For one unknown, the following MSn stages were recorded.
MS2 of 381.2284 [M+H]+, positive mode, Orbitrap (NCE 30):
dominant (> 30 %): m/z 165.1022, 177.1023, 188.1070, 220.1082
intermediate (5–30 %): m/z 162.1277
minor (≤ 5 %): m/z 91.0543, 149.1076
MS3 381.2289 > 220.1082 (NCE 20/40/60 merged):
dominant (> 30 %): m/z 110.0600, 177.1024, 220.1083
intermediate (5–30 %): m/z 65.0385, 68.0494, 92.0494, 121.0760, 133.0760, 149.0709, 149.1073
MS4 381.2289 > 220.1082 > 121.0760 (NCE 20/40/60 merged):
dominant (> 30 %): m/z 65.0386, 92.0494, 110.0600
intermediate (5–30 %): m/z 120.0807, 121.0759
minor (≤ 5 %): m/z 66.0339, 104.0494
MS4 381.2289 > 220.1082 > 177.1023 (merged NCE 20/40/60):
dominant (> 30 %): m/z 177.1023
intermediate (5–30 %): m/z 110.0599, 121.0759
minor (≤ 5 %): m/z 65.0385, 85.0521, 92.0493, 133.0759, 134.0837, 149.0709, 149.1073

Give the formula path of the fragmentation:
C22H29N4O2+ -(C11H15N)-> C11H14N3O2+ -(C4H5NO2)-> C7H9N2+
C22H29N4O2+ -(C11H15N)-> C11H14N3O2+ -(CHNO)-> C10H13N2O+
Question: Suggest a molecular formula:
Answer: C22H28N4O2
Question: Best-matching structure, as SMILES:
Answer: O=C(NCc1cccnc1N1CCOCC1)N1CCCC1Cc1ccccc1
